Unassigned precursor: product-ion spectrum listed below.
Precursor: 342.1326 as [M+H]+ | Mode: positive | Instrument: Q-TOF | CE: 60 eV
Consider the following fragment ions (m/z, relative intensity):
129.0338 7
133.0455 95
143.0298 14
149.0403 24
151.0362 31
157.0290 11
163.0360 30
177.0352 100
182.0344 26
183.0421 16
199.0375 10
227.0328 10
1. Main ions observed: 227.0328 C11H6F3O2+; 183.0421 C10H6F3+; 182.0344 C10H5F3+; 163.0360 C7H6F3O+; 157.0290 C10H5O2+
2. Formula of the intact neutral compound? C17H18F3NO3
3. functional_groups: amide, benzene ring, trifluoromethyl
4. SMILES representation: CC(NC(=O)C1=Cc2ccccc2OC1C(F)(F)F)C1CCOC1
5. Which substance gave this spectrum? N-[1-(oxolan-3-yl)ethyl]-2-(trifluoromethyl)-2H-chromene-3-carboxamide
